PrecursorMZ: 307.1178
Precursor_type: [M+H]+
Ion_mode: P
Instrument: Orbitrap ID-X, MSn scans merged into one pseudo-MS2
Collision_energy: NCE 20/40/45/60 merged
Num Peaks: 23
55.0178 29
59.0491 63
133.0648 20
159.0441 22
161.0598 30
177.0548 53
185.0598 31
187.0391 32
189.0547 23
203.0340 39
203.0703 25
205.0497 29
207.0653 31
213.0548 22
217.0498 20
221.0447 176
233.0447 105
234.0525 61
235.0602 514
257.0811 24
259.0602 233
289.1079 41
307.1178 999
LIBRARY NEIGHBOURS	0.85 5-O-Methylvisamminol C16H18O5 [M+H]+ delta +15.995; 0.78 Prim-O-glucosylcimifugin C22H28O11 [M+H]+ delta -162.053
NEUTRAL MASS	306.1103
CANDIDATE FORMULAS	C16H18O6 (+0.6 ppm), C14H20F2O3S (+1.3 ppm), C12H22F4S2 (+2.0 ppm), C10H19FN6S2 (+2.8 ppm), C9H16ClFN8O (-4.7 ppm); 25 CHNOPSFCl formulas within 5 ppm
FORMULA	C16H18O6
NP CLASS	Polyketides / Chromanes
GROUPS	alcohol, methoxy, benzene ring
NAME	Cimifugin
SMILES	COc1c2c(cc3oc(CO)cc(=O)c13)OC(C(C)(C)O)C2
REPORTED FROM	Saposhnikovia divaricata, Ostericum grosseserratum, Actaea elata, Angelica japonica and 4 more
